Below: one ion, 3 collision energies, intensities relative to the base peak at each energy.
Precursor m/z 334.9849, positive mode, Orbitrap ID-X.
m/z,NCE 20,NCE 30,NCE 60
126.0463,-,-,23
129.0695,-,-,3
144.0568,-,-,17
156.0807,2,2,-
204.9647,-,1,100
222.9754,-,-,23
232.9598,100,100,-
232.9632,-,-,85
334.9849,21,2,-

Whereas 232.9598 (C11H6BrO+) is the most intense fragment under gentle conditions, 204.9647 (C10H6Br+) prevails under harsh ones.
- Which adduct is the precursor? [M+H]+
- Which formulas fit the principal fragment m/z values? 232.9598 C11H6BrO+; 204.9647 C10H6Br+; 126.0463 C10H6+
- Molecular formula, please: C14H11BrN2OS
- Structure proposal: O=C(NC1=NCCS1)c1cccc2c(Br)cccc12
